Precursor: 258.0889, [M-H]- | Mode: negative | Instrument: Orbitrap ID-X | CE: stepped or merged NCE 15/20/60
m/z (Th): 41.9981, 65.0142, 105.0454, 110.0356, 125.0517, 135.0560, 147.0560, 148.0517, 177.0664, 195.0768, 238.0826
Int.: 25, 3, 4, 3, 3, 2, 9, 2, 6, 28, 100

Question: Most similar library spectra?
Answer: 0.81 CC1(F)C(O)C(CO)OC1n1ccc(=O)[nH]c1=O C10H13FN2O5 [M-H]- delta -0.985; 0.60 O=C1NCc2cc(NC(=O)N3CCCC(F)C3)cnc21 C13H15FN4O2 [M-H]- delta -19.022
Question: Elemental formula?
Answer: C10H14FN3O4
Question: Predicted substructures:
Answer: alcohol; pyrimidine
Question: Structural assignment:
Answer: c1(N)ccn(C2OC(CO)C(O)C2(C)F)c(=O)n1
